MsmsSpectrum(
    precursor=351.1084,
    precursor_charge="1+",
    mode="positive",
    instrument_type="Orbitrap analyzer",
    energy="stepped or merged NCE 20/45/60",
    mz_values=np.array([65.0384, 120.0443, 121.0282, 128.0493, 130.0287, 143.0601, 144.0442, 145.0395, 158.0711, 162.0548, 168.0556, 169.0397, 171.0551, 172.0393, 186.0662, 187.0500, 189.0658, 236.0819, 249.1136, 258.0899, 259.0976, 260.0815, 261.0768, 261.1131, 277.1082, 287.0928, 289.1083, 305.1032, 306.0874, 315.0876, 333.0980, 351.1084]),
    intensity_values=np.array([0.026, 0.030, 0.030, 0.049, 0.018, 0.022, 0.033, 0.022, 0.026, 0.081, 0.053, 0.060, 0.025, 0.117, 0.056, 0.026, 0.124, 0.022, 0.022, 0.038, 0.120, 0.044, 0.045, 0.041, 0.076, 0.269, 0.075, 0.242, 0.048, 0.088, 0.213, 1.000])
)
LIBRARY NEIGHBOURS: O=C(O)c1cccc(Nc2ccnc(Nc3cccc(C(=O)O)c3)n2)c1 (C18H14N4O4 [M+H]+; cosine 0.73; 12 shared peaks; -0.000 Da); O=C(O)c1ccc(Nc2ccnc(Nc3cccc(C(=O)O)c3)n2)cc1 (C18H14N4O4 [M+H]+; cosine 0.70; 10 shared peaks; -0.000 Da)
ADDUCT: [M+H]+
CANDIDATE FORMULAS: C14H19FO9 (-0.5 ppm), C18H14N4O4 (-1.1 ppm), C11H14N10O2S (-3.0 ppm), C12H25Cl2FN2O2S (+3.8 ppm); 53 CHNOPSFCl formulas within 5 ppm
FORMULA: C18H14N4O4
NEUTRAL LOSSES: H2O (water) to 333.0980, CH2O2 (formic acid (or H2O + CO)) to 305.1032
SMILES: O=C(O)c1cccc(Nc2ccnc(Nc3ccccc3C(=O)O)n2)c1
